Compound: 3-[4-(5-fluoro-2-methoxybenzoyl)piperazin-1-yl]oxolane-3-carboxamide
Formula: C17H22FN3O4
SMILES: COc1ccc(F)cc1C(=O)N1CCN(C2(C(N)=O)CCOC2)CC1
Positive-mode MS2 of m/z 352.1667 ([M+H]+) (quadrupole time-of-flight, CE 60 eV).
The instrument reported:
**small [below 5%]** 75.023 77.039 82.022 123.036 125.041
**medium [5-30%]** 97.046 138.012
**large [above 30% of base peak]** 95.030 110.017 153.035
